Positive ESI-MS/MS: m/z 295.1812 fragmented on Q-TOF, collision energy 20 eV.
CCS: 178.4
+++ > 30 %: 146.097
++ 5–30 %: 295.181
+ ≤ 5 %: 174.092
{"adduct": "[M+H]+", "formula": "C19H22N2O", "smiles": "CCc1ccc(NC(=O)C2CC(C)Nc3ccccc32)cc1"}
